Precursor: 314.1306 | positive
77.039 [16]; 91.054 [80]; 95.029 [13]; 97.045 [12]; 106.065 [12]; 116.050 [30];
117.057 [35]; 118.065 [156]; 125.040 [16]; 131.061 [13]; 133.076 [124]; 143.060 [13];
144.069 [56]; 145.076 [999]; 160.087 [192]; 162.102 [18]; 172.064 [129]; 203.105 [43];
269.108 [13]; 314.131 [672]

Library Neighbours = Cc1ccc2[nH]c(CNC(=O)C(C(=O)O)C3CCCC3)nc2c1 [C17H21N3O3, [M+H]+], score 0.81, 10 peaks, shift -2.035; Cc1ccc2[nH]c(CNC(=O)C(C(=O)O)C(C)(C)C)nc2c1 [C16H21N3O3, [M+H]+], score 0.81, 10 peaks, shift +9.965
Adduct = [M+H]+
Candidate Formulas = C17H16FN3O2 (+2.1 ppm), C16H21ClFNO2 (-3.7 ppm), C12H17ClFN7 (+4.9 ppm), C10H21F2N5S2 (+8.6 ppm); 35 CHNOPSFCl formulas within 10 ppm
Formula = C17H16FN3O2
Groups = amide; benzene ring; imidazole; aryl fluoride
Smiles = Cc1ccc2[nH]c(CNC(=O)COc3ccccc3F)nc2c1
Instrument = Bruker timsTOF Pro 2
Collision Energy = 20/40/60 eV combined
Ccs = 177.2
